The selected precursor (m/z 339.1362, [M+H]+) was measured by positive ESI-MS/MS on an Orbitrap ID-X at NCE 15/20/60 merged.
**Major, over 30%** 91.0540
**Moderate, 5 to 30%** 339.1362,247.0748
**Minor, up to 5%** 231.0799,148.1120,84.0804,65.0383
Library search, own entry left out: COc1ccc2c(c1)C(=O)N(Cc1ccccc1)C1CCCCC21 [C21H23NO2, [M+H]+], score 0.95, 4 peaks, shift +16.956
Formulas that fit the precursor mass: C11H23ClN6O2S (-0.7 ppm), C8H21ClF2N6O4 (+2.5 ppm), C16H22N2O4S (-3.3 ppm), C16H19FN2O5 (+3.3 ppm); 34 CHNOPSFCl formulas within 5 ppm
Provide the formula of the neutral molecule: C16H22N2O4S
Formula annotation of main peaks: 247.0748 C9H15N2O4S+; 91.0540 C7H7+
Key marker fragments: 91.0540 = benzyl/tropylium
Which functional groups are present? carboxylic acid, sulfonamide, benzene ring, piperidine
Tentative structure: O=C(O)C1CCCN(S(=O)(=O)N(Cc2ccccc2)C2CC2)C1
